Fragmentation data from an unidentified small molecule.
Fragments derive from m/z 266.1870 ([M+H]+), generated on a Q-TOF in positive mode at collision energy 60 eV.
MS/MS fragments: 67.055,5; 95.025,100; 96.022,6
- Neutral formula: C14H23N3O2
- Molecule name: N-[(1-hydroxy-2-methylcyclopentyl)methyl]-1-(propan-2-yl)-1H-pyrazole-3-carboxamide
- Propose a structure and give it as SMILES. CC(C)n1ccc(C(=O)NCC2(O)CCCC2C)n1
